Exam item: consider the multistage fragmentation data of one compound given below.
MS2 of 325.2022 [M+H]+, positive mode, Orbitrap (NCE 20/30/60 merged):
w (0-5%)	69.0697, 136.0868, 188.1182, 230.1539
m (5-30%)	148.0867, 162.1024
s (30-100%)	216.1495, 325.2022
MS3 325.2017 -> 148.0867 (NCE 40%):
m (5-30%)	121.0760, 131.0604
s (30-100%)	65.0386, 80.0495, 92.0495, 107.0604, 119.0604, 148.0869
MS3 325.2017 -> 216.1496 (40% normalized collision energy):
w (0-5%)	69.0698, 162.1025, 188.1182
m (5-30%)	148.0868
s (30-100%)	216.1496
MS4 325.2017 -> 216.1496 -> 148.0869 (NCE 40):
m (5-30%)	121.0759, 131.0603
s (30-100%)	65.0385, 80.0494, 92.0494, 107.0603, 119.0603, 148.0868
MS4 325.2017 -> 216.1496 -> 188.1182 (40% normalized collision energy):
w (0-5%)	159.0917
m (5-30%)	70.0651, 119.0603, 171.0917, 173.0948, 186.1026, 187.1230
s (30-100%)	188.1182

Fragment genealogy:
C19H25N4O+ -(C11H15NO)-> C8H10N3+
C19H25N4O+ -(C6H7NO)-> C13H18N3+ -(C5H8)-> C8H10N3+
C19H25N4O+ -(C6H7NO)-> C13H18N3+ -(C2H4)-> C11H14N3+
FORMULA	C19H24N4O
SMILES	Cc1cccnc1OCC1CCN(c2ncnc3c2CCC3)CC1
NAME	2-[(1-{5H,6H,7H-cyclopenta[d]pyrimidin-4-yl}piperidin-4-yl)methoxy]-3-methylpyridine
